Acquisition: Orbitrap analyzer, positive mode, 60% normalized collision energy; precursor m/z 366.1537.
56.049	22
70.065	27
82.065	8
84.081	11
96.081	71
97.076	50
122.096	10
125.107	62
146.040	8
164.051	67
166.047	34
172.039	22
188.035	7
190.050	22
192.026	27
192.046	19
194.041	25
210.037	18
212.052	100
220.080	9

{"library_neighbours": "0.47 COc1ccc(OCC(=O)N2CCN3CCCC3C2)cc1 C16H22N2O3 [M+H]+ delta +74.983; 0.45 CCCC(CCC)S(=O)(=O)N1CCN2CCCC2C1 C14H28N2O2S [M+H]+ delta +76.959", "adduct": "[M+H]+", "neutral_mass": "365.1463", "formula": "C17H18F3N5O", "rdbe": "10", "smiles": "O=C(c1cn(-c2ccccc2C(F)(F)F)nn1)N1CCN2CCCC2C1"}
